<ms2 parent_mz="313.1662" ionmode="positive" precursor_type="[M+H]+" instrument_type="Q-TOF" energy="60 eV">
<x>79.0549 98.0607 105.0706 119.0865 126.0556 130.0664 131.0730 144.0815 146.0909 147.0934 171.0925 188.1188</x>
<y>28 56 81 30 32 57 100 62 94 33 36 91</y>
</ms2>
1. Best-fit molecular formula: C17H20N4O2
2. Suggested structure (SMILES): Cc1cc(C)cc(-c2cc(NC(=O)C3CCNC(=O)C3)[nH]n2)c1
3. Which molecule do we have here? N-[3-(3,5-dimethylphenyl)-1H-pyrazol-5-yl]-2-oxopiperidine-4-carboxamide
